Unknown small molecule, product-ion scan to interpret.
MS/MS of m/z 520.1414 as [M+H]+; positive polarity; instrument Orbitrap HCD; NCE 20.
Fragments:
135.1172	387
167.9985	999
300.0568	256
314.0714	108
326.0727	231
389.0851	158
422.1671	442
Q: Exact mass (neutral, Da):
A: 519.1344
Q: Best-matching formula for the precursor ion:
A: C23H33Cl2NO6P+
Q: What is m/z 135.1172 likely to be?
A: C10H15+
Q: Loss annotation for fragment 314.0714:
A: C8H15O4P
Q: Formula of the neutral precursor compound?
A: C23H32Cl2NO6P
Q: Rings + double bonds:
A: 8
Q: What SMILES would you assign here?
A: CC12CCC3c4ccc(OC(=O)N(CCCl)CCCl)cc4CCC3C1CCC2OP(=O)(O)O
Q: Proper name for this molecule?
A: Estramustine phosphate
